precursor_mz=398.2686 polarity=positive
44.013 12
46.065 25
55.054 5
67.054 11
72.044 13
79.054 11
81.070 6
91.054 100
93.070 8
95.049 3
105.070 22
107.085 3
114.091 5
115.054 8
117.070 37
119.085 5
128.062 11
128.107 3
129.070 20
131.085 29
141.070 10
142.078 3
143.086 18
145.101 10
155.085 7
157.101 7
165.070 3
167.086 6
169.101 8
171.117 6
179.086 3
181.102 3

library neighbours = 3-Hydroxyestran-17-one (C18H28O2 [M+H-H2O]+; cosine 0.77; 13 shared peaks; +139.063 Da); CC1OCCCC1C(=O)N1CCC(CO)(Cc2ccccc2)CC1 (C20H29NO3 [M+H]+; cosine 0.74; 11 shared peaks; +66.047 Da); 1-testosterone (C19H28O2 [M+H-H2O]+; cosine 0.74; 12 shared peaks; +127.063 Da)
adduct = [M+H-H2O]+
formula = C25H37NO4
class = Fatty Acyls / Eicosanoids
smiles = C(=CCC1C(O)CC(O)C1C=CC(O)CCc1ccccc1)CCCC(=O)NCC
name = Bimatoprost
instrument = Orbitrap ID-X
collision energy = NCE 60%
